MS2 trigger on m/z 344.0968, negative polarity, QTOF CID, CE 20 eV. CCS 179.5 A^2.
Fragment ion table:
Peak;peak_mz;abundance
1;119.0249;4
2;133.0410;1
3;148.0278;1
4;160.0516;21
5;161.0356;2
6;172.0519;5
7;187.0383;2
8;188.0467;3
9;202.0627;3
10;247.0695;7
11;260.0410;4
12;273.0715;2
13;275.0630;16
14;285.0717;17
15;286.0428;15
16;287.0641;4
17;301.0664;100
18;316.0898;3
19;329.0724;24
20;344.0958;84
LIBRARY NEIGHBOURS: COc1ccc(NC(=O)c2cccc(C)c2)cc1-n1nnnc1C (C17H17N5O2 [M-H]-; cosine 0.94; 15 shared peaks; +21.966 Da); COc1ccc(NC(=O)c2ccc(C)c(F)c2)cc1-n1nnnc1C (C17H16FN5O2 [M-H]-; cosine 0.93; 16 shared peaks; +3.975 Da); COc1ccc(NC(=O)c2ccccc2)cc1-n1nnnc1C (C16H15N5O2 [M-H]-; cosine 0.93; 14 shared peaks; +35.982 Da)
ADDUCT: [M-H]-
NEUTRAL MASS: 345.1037
FORMULA: C16H13F2N5O2
SMILES: COc1ccc(NC(=O)c2ccc(F)c(F)c2)cc1-n1nnnc1C
